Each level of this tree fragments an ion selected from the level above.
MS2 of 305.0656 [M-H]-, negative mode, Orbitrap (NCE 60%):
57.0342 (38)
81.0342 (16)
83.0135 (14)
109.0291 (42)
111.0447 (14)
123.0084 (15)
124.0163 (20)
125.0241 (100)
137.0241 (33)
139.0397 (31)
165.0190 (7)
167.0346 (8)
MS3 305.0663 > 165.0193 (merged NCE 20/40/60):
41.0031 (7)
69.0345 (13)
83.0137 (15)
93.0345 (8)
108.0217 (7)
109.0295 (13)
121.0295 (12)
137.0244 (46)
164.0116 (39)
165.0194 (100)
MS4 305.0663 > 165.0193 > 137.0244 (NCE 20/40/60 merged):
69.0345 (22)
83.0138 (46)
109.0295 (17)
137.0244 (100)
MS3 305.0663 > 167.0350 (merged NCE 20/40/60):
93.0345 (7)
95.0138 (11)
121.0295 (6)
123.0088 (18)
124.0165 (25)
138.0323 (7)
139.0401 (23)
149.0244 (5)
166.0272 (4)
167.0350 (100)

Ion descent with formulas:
C15H13O7- -(C7H8O3)-> C8H5O4- -(CO)-> C7H5O3-
C15H13O7- -(C7H6O3)-> C8H7O4-
1. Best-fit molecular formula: C15H14O7
2. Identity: (-)-Epigallocatechin
3. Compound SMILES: Oc1cc(O)c2c(c1)OC(c1cc(O)c(O)c(O)c1)C(O)C2
